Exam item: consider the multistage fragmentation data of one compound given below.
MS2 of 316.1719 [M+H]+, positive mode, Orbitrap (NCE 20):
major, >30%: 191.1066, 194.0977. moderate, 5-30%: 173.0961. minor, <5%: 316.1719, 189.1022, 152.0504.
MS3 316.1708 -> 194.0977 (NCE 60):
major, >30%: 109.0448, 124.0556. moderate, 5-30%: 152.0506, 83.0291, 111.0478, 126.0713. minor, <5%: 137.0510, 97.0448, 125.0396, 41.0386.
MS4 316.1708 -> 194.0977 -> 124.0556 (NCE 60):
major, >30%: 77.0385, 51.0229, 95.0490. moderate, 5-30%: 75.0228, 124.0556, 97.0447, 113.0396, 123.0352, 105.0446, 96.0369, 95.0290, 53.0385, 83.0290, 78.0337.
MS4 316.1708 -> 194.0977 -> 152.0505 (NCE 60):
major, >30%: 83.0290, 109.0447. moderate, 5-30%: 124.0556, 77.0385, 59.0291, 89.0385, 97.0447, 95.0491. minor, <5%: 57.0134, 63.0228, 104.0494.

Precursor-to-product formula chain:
C19H23FNO2+ -(C8H10O)-> C11H13FNO+ -(C4H6O)-> C7H7FN+
C19H23FNO2+ -(C8H10O)-> C11H13FNO+ -(C3H6)-> C8H7FNO+
{"formula": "C19H22FNO2", "smiles": "COc1ccc(CCCC(=O)Nc2cccc(F)c2C)c(C)c1"}
